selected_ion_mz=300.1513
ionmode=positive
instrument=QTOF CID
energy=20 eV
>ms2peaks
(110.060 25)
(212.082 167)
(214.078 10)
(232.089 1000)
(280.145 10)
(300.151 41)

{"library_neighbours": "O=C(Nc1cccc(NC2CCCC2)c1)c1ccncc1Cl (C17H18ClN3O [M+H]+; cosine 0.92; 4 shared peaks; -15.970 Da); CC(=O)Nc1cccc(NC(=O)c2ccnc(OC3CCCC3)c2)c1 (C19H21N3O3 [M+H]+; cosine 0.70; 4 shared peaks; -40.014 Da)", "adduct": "[M+H]+", "neutral_mass": "299.1434", "formula": "C17H18FN3O", "name": "N-[3-(cyclopentylamino)phenyl]-3-fluoropyridine-4-carboxamide", "smiles": "O=C(Nc1cccc(NC2CCCC2)c1)c1ccncc1F"}
